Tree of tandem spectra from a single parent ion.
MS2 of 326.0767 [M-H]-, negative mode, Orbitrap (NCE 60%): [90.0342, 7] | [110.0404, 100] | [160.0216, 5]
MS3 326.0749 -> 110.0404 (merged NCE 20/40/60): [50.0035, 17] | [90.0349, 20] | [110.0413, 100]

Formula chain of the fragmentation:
C17H13FN3OS- -(C11H8N2OS)-> C6H5FN-
1. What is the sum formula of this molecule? C17H14FN3OS
2. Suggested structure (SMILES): O=C(NCc1cccnc1-c1cccs1)Nc1ccccc1F
